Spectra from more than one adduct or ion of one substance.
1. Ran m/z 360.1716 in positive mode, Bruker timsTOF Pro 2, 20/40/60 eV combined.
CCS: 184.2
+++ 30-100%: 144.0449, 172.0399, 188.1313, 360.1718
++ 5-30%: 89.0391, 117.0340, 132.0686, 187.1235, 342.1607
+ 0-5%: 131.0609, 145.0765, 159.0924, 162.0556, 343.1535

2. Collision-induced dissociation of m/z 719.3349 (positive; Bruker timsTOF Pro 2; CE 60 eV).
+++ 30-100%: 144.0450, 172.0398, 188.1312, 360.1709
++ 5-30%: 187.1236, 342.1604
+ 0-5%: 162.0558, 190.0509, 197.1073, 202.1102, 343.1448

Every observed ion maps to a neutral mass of 359.1643 from 360.1716 as [M+H]+, 359.1638 from 719.3349 as [2M+H]+.
Anyone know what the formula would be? C22H21N3O2. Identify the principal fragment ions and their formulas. from the [M+H]+ precursor, 188.1313 C12H16N2+; 187.1235 C12H15N2+; 172.0399 C10H6NO2+; 144.0449 C9H6NO+; 89.0391 C7H5+. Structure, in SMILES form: O=C(c1cc2ccccc2c(=O)[nH]1)N1CC2CCCCN2c2ccccc21. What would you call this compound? 3-{5H,6H,6aH,7H,8H,9H,10H-pyrido[1,2-a]quinoxaline-5-carbonyl}-1,2-dihydroisoquinolin-1-one.
